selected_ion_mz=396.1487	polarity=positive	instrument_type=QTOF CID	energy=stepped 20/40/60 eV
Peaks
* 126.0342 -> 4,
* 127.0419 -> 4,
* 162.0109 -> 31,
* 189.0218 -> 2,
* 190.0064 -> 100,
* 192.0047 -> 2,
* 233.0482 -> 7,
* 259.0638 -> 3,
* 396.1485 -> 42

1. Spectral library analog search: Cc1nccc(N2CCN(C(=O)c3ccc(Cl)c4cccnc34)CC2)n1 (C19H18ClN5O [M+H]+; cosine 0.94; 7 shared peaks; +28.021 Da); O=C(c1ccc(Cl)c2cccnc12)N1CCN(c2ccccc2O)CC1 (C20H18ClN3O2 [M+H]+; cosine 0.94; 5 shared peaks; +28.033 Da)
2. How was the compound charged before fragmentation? [M+H]+
3. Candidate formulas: C22H22ClN3O2 (+3.5 ppm), C11H21F4N5O6 (-3.5 ppm), C17H20ClF2N7 (-5.7 ppm), C10H24F2N5O7P (+8.3 ppm); 129 CHNOPSFCl formulas within 10 ppm
4. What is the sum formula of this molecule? C22H22ClN3O2
5. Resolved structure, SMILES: CCOc1ccccc1N1CCN(C(=O)c2ccc(Cl)c3cccnc23)CC1
